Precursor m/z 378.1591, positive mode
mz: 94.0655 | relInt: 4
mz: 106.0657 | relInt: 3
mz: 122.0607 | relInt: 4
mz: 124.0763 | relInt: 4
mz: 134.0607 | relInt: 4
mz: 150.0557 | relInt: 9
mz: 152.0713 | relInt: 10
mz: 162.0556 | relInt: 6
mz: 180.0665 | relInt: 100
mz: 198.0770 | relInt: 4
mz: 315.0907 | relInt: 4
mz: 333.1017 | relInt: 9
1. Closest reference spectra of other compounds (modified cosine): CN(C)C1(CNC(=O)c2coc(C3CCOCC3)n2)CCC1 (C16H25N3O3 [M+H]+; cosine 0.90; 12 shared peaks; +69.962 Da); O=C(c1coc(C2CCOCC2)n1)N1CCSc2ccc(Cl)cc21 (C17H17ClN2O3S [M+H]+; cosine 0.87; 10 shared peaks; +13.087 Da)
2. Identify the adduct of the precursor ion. [M+H]+
3. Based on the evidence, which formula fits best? C19H24ClN3O3
4. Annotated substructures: amide; tertiary amine; benzene ring; aryl chloride
5. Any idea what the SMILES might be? CN(C)C(CNC(=O)c1coc(C2CCOCC2)n1)c1ccc(Cl)cc1
6. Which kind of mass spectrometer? Bruker timsTOF Pro 2
7. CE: 40 eV
8. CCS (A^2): 199.7
